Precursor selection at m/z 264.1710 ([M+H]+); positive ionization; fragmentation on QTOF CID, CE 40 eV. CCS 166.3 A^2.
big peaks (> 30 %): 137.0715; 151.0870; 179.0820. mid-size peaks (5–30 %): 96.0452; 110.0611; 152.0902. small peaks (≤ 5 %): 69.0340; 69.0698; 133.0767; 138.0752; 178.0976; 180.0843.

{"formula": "C14H21N3O2", "smiles": "C1CC1C(C)NC(=O)CCc1c(C)nc(C)[nH]c1=O"}
